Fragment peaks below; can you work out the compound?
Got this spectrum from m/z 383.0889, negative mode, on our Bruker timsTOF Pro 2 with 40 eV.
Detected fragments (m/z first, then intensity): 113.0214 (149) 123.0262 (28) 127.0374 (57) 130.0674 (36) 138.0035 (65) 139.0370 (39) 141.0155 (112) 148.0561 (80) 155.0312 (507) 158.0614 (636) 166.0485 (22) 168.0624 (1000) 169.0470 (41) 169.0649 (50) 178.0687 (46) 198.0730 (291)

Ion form [M+HCOO]-; neutral M computed as 383.0889 - 44.9982 = 338.0907.
Of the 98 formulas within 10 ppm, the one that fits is C16H16F2N2O2S (+1.9 ppm, RDBE 9).
Fragment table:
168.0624 C9H8F2N-, loss of C8H9NO4S
158.0614 C10H8NO-, loss of C7H9F2NO3S
155.0312 C8H5F2O-, loss of C9H12N2O3S
141.0155 C7H3F2O-, loss of C10H14N2O3S
113.0214 C6H3F2-, loss of C11H14N2O4S
Parts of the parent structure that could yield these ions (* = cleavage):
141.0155 *OC(*)c1ccc(F)c(F)c1
113.0214 *c1ccc(F)c(F)c1
Our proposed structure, O=C(NCc1ccsc1)N1CCOC(c2ccc(F)c(F)c2)C1, matches the formula C16H16F2N2O2S.
